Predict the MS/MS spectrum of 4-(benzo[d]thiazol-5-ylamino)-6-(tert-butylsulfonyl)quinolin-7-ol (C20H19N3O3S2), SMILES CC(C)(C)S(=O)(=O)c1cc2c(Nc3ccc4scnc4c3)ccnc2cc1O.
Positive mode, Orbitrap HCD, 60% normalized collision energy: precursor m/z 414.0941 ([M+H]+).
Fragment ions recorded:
# Peak m/z|intensity
150.000|3
261.035|4
262.043|9
263.051|63
264.058|12
275.051|3
276.059|29
278.038|5
279.046|3
280.054|3
284.031|5
291.046|13
292.054|100
294.015|43
296.031|7
307.040|2
312.026|17
322.010|12
323.018|7
340.021|18
